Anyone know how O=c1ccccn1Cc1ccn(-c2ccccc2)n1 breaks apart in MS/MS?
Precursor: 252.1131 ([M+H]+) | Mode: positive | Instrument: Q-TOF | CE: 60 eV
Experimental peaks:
m/z=77.040, I=100.0 C6H5+; m/z=89.040, I=39.8; m/z=90.047, I=27.8; m/z=101.040, I=4.0; m/z=102.048, I=7.3; m/z=103.055, I=37.1; m/z=104.051, I=10.4; m/z=116.050, I=42.6; m/z=117.058, I=59.7; m/z=127.055, I=4.0; m/z=128.050, I=14.1 C9H6N+; m/z=128.063, I=4.9; m/z=129.057, I=13.0; m/z=130.066, I=60.1; m/z=155.061, I=20.4 C10H7N2+; m/z=156.069, I=13.3 C10H8N2+; m/z=157.077, I=21.1 C10H9N2+
